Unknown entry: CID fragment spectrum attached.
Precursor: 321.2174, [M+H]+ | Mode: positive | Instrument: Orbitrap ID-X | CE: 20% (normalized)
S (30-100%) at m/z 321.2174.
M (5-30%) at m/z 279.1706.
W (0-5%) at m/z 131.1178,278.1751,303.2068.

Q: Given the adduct [M+H]+, what is the neutral mass? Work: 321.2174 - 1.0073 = 320.2101 Da.
Tolerance 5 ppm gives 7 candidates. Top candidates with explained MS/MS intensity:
C18H28N2O3 +0.4 ppm, 100%
C16H30F2N2S +1.1 ppm, 75%
C11H28N8OS -1.7 ppm, 89%
C13H29ClN6O +3.1 ppm, 17%
Given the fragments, C18H28N2O3 is the most plausible formula (+0.4 ppm; RDBE 6).
Given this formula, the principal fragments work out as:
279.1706 C15H23N2O3+, loss of propene (C3H6)
131.1178 C6H15N2O+, loss of C12H14O2
Parts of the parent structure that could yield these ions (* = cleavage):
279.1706 *c1ccc(C)cc1OCC(=O)N1CCN(CCO)CC1
131.1178 *N1CCN(CCO)CC1
The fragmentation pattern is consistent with Cc1ccc(C(C)C)c(OCC(=O)N2CCN(CCO)CC2)c1, formula C18H28N2O3.
